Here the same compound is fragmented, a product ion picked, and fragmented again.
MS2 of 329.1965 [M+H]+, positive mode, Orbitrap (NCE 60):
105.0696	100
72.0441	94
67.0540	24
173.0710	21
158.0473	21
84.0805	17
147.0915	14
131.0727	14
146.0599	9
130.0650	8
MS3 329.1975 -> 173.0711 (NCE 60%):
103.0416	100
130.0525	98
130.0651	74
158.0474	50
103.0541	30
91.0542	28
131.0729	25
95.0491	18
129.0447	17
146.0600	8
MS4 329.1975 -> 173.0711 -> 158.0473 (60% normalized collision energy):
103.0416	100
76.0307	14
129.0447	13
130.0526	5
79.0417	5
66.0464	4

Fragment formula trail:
C18H25N4O2+ -(C8H16N2O)-> C10H9N2O+ -(CH3)-> C9H6N2O+
formula: C18H24N4O2
smiles: Cc1ccccc1Cc1noc(C2CCN(C(=O)N(C)C)CC2)n1
